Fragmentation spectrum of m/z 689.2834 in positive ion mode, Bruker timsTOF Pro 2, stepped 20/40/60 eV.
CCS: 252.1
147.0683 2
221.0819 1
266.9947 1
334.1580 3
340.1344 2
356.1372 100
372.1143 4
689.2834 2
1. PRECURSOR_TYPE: [2M+Na]+
2. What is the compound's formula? C20H19N3O2
3. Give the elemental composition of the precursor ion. C40H38N6NaO4+
